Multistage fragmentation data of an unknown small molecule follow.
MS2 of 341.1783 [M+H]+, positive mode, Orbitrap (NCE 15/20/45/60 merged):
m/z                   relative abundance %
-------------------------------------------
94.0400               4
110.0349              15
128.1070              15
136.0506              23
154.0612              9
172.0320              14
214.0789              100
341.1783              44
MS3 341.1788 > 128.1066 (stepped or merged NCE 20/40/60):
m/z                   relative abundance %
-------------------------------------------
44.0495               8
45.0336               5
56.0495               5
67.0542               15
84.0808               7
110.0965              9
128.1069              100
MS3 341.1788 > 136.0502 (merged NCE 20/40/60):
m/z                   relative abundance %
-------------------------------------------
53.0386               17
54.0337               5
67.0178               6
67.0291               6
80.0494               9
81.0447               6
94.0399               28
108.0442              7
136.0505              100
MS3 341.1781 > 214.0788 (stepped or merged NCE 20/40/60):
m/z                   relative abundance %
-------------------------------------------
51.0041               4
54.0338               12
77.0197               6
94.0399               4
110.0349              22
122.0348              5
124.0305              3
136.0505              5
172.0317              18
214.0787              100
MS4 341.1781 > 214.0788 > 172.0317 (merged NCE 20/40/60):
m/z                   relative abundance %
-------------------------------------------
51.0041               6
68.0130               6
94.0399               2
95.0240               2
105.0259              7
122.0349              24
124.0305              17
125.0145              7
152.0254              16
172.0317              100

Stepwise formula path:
C16H23F2N4O2+ -(C9H9F2N3O)-> C7H14NO+
C16H23F2N4O2+ -(C10H17F2NO)-> C6H6N3O+
C16H23F2N4O2+ -(C7H13NO)-> C9H10F2N3O+ -(C3H6)-> C6H4F2N3O+
1. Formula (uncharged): C16H22F2N4O2
2. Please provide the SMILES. c1(C(=O)N2CCOC3CCCC32)cnn2c1NC(C)CC2C(F)F
